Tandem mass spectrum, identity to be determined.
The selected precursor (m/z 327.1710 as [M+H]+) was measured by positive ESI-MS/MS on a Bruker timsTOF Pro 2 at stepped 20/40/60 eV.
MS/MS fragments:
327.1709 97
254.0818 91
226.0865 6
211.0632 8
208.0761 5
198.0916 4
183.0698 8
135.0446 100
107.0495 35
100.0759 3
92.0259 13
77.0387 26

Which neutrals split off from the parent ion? C4H11N (diethylamine) to 254.0818
Candidate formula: C19H22N2O3
What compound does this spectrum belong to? N,N-diethyl-3-(2-methoxybenzamido)benzamide
Candidate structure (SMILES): c1(C(=O)Nc2cccc(C(=O)N(CC)CC)c2)ccccc1OC
